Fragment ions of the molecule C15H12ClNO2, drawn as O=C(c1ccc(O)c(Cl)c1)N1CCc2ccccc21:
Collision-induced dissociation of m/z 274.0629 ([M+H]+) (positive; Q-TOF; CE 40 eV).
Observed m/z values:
M/Z          Intensity    assignment
======================================
99.0004      20           C5H4Cl+
103.0556     3            C8H7+
120.0817     10           C8H10N+
126.9949     13           C6H4ClO+
154.9901     100          C7H4ClO2+
